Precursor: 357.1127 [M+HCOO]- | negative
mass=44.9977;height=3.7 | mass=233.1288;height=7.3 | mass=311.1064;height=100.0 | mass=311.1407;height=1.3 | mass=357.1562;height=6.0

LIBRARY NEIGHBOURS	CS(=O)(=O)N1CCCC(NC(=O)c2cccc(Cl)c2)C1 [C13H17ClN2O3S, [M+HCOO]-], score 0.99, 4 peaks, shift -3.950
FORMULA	C14H20N2O4S
FRAGMENTS	311.1064 C14H19N2O4S-, 233.1288 C13H17N2O2-
SMILES	c1ccc(OC)c(NC(=O)C2CCCN(S(C)(=O)=O)C2)c1
NAME	N-(2-methoxyphenyl)-1-(methylsulfonyl)piperidine-3-carboxamide
INSTRUMENT	Orbitrap ID-X
COLLISION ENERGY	NCE 20%
